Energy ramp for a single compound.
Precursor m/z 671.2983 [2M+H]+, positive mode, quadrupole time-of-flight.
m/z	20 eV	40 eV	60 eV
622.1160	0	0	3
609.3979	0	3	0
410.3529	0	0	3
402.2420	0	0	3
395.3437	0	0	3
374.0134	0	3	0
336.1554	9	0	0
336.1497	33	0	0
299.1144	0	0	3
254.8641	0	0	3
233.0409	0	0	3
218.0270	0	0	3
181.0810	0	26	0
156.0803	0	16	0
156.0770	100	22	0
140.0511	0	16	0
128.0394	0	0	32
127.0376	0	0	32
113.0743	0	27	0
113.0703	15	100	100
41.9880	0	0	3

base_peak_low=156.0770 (C6H10N3O2+); base_peak_high=113.0703 (C5H9N2O+)
FORMULA	C17H19F2N3O2
SMILES	Cc1cc(CNC(=O)NC2(c3ccc(F)cc3F)CCCC2)no1
NAME	1-[1-(2,4-difluorophenyl)cyclopentyl]-3-[(5-methyl-1,2-oxazol-3-yl)methyl]urea
